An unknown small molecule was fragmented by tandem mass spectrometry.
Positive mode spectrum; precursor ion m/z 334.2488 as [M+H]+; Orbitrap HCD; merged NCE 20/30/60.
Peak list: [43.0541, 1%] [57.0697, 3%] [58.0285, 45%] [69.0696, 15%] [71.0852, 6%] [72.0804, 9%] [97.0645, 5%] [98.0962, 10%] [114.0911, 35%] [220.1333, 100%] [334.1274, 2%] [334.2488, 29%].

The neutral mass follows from [M+H]+ as 334.2488 - 1.0073 = 333.2415 Da.
We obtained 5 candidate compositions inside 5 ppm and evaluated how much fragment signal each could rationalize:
C19H31N3O2 -0.3 ppm, 100%
C14H32ClN7 +2.3 ppm, 63%
C12H31N9S -2.4 ppm, 63%
C16H32FN3O3 -3.7 ppm, 56%
Since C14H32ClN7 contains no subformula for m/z 58.0285, and C19H31N3O2 yields C2H4NO+, the latter is preferred.
Of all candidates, C19H31N3O2 explains the product ions best (-0.3 ppm, RDBE 6).
Product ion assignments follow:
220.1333 C13H18NO2+, loss of C6H14N2
114.0911 C6H12NO+, loss of C13H20N2O
98.0962 C6H12N+, loss of C13H20N2O2
72.0804 C4H10N+, loss of C15H22N2O2
71.0852 C5H11+, loss of C14H21N3O2
69.0696 C5H9+, loss of C14H23N3O2
58.0285 C2H4NO+, loss of C17H28N2O
For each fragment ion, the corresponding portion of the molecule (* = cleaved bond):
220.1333 *Cc1ccc(OCC(=O)NC(C)(C)C)cc1
114.0911 *CC(=O)NC(C)(C)C
98.0962 *CC1CCNCC1
72.0804 *NC(C)(C)C
The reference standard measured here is N-tert-butyl-2-(4-{[(piperidin-4-ylmethyl)amino]methyl}phenoxy)acetamide, C19H31N3O2, CC(C)(C)NC(=O)COc1ccc(CNCC2CCNCC2)cc1.
